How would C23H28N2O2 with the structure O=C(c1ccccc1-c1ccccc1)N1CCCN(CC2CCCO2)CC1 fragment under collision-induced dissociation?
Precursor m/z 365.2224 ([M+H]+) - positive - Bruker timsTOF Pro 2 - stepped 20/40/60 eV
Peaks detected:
151.055 (4, C12H7+), 152.062 (27, C12H8+), 153.070 (51, C12H9+), 181.066 (100, C13H9O+), 238.123 (10, C16H16NO+), 365.223 (64, C23H29N2O2+)
